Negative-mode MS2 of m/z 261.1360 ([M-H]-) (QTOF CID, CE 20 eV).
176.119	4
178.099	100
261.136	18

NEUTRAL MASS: 262.1430
FORMULA: C13H18N4O2
FRAGMENTS: 178.099 C9H12N3O-
SMILES: C(=O)(Nc1cc(C(CC)CC)n[nH]1)c1cc(C)no1
